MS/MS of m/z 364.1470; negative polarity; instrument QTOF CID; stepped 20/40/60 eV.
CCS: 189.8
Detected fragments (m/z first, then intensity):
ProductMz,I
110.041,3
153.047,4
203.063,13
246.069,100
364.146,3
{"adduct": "[M-H]-", "formula": "C21H20FN3O2", "smiles": "CC(Cc1ccccc1)n1cccc1C(=O)Nc1ccc(F)c(C(N)=O)c1"}
